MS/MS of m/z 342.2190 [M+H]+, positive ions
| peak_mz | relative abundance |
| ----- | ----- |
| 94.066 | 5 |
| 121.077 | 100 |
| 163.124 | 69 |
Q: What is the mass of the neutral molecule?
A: 341.2103
Q: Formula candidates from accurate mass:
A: C13H27N9S (+2.1 ppm), C20H27N3O2 (+4.1 ppm), C25H27N (-7.7 ppm), C15H27F4N3O (+7.9 ppm), C14H32FN3O3S (-9.1 ppm); 28 CHNOPSFCl formulas within 10 ppm
Q: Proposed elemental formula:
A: C20H27N3O2
Q: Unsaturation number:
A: 9
Q: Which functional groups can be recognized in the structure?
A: amide; benzene ring; pyrazole
Q: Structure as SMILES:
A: CCOc1ccc(CC(=O)NC2CCCc3cn(C(C)C)nc32)cc1
Q: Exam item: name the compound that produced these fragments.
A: 2-(4-ethoxyphenyl)-N-[2-(propan-2-yl)-4,5,6,7-tetrahydro-2H-indazol-7-yl]acetamide
Q: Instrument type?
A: Bruker timsTOF Pro 2
Q: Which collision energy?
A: 40 eV
